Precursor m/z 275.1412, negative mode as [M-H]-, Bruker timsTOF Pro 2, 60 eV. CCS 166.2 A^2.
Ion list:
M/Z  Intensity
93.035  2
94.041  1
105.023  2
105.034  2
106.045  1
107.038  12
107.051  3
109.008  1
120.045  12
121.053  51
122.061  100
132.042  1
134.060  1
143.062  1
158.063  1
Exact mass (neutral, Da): 276.1474. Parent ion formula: C15H19N2O3-. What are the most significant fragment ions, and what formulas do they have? 122.061 C7H8NO-, 121.053 C7H7NO-, 120.045 C7H6NO-, 107.038 C6H5NO-. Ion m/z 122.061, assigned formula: C7H8NO-. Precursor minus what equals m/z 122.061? C8H11NO2. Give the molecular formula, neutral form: C15H20N2O3. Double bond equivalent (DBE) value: 7. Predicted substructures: amide, phenol, alcohol, secondary amine, benzene ring. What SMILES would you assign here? Cc1ccc(O)c(NC(=O)C2(C3(O)CNC3)CCC2)c1.
